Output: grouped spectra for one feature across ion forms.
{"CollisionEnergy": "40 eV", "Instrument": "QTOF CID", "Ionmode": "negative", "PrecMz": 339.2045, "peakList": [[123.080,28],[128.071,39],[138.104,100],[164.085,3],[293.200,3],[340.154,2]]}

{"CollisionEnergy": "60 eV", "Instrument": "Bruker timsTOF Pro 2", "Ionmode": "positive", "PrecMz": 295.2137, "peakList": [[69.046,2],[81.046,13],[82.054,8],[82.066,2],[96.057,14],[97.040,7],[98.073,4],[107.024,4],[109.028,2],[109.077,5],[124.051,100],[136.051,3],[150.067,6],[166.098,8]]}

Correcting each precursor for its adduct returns 294.2063 from 339.2045 as [M+HCOO]-; 294.2064 from 295.2137 as [M+H]+.
Formula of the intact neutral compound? C15H26N4O2. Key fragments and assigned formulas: from the [M+H]+ precursor, 166.098 C8H12N3O+, 124.051 C5H6N3O+, 96.057 C4H6N3+, 82.054 C4H6N2+, 81.046 C4H5N2+. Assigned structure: CCC1(NC(=O)Nc2cn(C)nc2C(C)C)CCOCC1.
